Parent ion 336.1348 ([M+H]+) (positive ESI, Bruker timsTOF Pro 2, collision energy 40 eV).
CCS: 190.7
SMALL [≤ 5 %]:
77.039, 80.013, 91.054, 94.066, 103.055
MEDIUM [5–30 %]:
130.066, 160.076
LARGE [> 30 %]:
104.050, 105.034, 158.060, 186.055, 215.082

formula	C19H17N3O3
name	2-[(4-methyl-2-phenyl-1,3-oxazol-5-yl)formamido]-N-phenylacetamide
smiles	Cc1nc(-c2ccccc2)oc1C(=O)NCC(=O)Nc1ccccc1
